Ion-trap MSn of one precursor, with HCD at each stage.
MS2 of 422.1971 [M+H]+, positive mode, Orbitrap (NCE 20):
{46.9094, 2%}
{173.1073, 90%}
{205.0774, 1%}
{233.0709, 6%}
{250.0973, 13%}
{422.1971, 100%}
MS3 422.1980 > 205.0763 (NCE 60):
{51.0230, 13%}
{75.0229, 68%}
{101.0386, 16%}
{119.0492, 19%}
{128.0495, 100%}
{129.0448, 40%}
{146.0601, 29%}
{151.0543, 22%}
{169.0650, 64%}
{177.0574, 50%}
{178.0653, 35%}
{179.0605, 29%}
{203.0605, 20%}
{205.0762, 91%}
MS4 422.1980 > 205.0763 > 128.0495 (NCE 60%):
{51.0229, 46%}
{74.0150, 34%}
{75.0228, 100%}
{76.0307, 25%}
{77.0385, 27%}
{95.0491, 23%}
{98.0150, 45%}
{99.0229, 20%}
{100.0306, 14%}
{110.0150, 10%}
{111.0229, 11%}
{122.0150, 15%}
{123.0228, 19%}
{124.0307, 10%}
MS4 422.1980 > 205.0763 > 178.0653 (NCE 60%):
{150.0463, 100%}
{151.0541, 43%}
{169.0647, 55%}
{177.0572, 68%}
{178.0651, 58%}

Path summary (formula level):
C26H24N5O+ -(C12H15N3O)-> C14H9N2+ -(C5H3N)-> C9H6N+
C26H24N5O+ -(C12H15N3O)-> C14H9N2+ -(CHN)-> C13H8N+
Which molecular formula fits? C26H23N5O
Structure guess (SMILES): CC(C)C(NC(=O)c1cc(-c2cccnc2)nc2ccccc12)c1nc2ccccc2[nH]1
